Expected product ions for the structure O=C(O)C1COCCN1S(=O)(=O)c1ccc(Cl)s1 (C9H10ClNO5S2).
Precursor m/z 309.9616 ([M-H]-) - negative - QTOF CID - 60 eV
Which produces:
196.914 20, 120.999 77, 116.957 730 C4H2ClS-, 93.988 87, 80.981 1000 C4HS-, 79.973 445 C4S-
